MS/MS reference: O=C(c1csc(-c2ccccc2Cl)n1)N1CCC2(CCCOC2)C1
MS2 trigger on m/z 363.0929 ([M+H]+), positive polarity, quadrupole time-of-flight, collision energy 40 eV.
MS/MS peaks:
strong (>30%): 221.978 [C10H5ClNOS+]
medium (5-30%): 193.984 [C9H5ClNS+] 363.095 [C18H20ClN2O2S+]
weak (<5%): 239.989
Collision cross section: 185.7
